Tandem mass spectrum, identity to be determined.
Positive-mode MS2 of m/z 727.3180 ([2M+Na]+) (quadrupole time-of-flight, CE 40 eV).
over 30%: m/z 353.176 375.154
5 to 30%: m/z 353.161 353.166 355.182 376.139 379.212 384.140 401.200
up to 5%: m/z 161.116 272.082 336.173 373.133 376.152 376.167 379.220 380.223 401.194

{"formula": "C18H20N6O2", "smiles": "CN1C(=O)CCC(NC(=O)c2n[nH]c3ccccc23)C1c1cncn1C"}
